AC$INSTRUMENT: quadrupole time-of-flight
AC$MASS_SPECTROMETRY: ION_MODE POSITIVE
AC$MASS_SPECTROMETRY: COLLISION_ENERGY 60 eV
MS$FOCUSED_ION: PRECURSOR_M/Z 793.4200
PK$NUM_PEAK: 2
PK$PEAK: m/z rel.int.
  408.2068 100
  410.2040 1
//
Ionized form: [2M+Na]+
Neutral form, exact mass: 385.2166
Assigned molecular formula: C22H28FN3O2
